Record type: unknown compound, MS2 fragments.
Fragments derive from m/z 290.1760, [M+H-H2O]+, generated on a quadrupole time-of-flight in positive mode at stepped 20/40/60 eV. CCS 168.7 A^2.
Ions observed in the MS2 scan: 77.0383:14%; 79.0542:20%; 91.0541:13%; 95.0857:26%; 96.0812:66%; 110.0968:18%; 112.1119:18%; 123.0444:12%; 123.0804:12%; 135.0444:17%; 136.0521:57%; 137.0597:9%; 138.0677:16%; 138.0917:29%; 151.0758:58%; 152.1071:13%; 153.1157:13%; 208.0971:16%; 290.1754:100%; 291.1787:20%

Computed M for [M+H-H2O]+: 290.1760 + 17.0033 = 307.1793
My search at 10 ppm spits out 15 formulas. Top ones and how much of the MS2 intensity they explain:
C10H25N7O2S +0.8 ppm, 93%
C17H25NO4 +3.0 ppm, 95%
C11H26N5O3P +6.4 ppm, 92%
Tie-break: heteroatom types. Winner C17H25NO4 (+3.0 ppm, RDBE 6); runner-up C10H25N7O2S needs more element kinds.
Product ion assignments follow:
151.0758 C9H11O2+, loss of C8H13NO
138.0917 C8H12NO+, loss of C9H12O2
136.0521 C8H8O2+, loss of C9H16NO
110.0968 C7H12N+, loss of C10H12O3
96.0812 C6H10N+, loss of C11H14O3
95.0857 C7H11+, loss of C10H13NO3
79.0542 C6H7+, loss of C11H17NO3
Substructure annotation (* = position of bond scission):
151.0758 *COc1ccc(C)cc1OC
138.0917 *C(=O)N1CCCC(*)(C)CC1
136.0521 *Oc1ccc(C)cc1OC
110.0968 *N1CCCC(*)(C)CC1
All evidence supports C17H25NO4 with the connectivity COc1cc(C)ccc1OCC(=O)N1CCCC(C)(O)CC1.
